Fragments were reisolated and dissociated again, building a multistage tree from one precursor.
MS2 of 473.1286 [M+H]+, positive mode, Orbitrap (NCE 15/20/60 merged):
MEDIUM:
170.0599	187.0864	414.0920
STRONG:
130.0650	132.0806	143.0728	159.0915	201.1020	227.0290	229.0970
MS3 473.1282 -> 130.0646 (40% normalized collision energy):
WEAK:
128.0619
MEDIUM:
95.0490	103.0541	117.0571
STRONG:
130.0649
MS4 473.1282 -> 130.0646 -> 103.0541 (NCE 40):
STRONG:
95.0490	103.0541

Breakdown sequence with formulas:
C22H19F6N2O3+ -(C13H11F6NO3)-> C9H8N+ -(CHN)-> C8H7+
Formula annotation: C22H18F6N2O3. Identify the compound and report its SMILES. FC(F)(F)c1cc(COC(=O)C(Cc2c[nH]c3ccccc23)NC(C)=O)cc(C(F)(F)F)c1.
